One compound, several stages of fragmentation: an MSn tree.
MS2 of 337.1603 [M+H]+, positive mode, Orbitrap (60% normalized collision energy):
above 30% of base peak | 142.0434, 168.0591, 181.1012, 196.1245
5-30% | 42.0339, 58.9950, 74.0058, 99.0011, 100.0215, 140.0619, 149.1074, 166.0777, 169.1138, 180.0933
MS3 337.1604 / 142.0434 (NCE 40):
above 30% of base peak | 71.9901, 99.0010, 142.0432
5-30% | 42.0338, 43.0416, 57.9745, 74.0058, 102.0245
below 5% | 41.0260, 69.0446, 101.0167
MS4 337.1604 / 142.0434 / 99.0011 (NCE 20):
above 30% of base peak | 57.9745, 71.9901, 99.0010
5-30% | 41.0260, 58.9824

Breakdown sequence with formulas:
C15H22FN6S+, minus C10H14FN3 gives C5H8N3S+, minus C2H5N gives C3H3N2S+
Identify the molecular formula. C15H21FN6S
Propose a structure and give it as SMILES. s1c(C)nnc1N1CCN(c2ncnc(C(C)(C)C)c2F)CC1
Name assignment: 4-Tert-butyl-5-fluoro-6-(4-(5-methyl-1,3,4-thiadiazol-2-yl)piperazin-1-yl)pyrimidine
